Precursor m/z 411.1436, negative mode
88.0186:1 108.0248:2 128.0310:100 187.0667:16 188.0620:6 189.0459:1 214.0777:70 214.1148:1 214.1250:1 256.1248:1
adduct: [M-H]-
formula: C22H19F3N4O
precursor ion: C22H18F3N4O-
smiles: O=C(Nc1cc(F)cc(F)c1)C1CCCN(c2ccnc(-c3ccc(F)cc3)n2)C1
instrument: Orbitrap ID-X
collision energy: 60% (normalized)
